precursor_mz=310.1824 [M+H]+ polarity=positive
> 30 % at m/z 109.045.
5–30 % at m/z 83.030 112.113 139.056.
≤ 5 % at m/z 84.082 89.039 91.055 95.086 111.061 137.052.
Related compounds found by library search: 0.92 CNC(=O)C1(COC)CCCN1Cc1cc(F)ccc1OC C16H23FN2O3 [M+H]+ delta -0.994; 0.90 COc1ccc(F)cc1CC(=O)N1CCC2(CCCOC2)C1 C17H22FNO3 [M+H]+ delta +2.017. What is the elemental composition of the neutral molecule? C17H24FNO3. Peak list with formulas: 139.056 C8H8FO+; 112.113 C7H14N+; 111.061 C7H8F+; 109.045 C7H6F+; 83.030 C5H4F+. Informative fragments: 109.045 = fluorobenzyl. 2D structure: COCC1CCCCN(C(=O)Cc2cc(F)ccc2OC)C1. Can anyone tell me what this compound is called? 2-(5-fluoro-2-methoxyphenyl)-1-[3-(methoxymethyl)azepan-1-yl]ethan-1-one. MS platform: Bruker timsTOF Pro 2. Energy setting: 60 eV. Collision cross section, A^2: 168.2.
